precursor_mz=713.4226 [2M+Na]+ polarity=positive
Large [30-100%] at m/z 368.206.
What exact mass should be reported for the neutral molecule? 345.2165. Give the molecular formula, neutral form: C18H27N5O2. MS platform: Bruker timsTOF Pro 2. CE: 20 eV. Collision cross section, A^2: 276.4.
